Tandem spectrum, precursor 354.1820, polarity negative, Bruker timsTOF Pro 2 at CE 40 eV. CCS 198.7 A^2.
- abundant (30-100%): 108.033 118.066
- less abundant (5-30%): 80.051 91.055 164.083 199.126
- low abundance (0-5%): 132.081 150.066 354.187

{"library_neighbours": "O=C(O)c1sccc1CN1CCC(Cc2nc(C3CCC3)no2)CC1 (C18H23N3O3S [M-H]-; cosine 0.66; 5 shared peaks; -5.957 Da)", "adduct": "[M-H]-", "formula": "C20H25N3O3", "fragments": "164.083 C8H10N3O-, 118.066 C8H8N-, 108.033 C5H4N2O-", "smiles": "O=C(O)c1ccccc1CN1CCC(Cc2nc(C3CCC3)no2)CC1"}
